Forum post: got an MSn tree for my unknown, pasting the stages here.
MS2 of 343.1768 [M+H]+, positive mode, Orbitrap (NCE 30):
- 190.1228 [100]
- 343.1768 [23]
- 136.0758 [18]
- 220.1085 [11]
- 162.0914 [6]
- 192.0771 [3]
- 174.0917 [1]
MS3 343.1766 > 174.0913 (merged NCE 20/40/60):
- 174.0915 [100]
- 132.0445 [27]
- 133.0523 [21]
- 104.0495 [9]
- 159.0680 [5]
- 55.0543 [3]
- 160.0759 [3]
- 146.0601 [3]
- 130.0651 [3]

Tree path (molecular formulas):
C18H23N4O3+ -(C7H11N3O2)-> C11H12NO+
Anyone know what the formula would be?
C18H22N4O3
Top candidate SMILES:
COc1ccccc1N1CCC(NC(=O)c2ccc(=O)n(C)n2)CC1
